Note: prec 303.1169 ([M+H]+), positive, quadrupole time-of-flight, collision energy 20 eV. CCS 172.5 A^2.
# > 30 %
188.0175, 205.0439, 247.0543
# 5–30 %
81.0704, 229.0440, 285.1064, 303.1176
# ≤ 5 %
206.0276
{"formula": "C16H18N2O2S", "smiles": "CC1(C)CC(NC(=O)c2csc(-c3ccccc3)n2)CO1"}
